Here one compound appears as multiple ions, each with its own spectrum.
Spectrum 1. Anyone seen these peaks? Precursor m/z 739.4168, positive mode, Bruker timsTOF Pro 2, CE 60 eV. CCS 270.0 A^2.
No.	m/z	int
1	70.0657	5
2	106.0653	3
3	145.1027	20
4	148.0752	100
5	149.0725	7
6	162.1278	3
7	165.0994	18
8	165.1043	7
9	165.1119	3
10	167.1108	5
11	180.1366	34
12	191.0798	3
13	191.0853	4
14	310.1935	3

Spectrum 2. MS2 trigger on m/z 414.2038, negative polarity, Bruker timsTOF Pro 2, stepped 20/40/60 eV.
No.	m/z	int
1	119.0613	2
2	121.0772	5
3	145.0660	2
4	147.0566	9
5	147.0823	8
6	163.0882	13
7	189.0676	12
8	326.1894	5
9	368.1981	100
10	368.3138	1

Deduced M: 369.2048 from 739.4168 as [2M+H]+; 369.2056 from 414.2038 as [M+HCOO]-.
FORMULA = C21H27N3O3
FRAGMENTS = from the [2M+H]+ precursor, 180.1366 C11H18NO+; 149.0725 C8H9N2O+; 148.0752 C9H10NO+; 145.1027 C11H13+; 70.0657 C4H8N+
SMILES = CC(=O)Nc1cccc(CNC(=O)NCC(CO)Cc2ccc(C)cc2)c1
